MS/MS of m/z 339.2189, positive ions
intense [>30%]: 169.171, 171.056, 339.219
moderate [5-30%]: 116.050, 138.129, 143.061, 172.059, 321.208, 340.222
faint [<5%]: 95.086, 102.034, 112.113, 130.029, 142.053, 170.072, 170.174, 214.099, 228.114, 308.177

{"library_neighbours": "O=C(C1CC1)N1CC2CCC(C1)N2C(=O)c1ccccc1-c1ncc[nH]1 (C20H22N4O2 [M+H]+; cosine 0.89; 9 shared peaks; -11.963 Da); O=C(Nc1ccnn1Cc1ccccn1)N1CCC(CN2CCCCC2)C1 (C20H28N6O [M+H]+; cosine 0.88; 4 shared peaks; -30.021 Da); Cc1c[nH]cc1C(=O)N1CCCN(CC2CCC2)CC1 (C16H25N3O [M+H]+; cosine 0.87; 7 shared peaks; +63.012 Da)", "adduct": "[M+H]+", "candidate_formulas": "C20H26N4O (+2.8 ppm), C19H30O5 (+6.8 ppm), C13H31N4O4P (+9.9 ppm); 24 CHNOPSFCl formulas within 10 ppm", "formula": "C20H26N4O", "smiles": "CN1CCN(C(=O)c2ccccc2-c2ncc[nH]2)CC12CCCCC2", "name": "4-[2-(1H-imidazol-2-yl)benzoyl]-1-methyl-1,4-diazaspiro[5.5]undecane", "instrument": "Bruker timsTOF Pro 2", "collision_energy": "stepped 20/40/60 eV", "ccs": "175.9"}
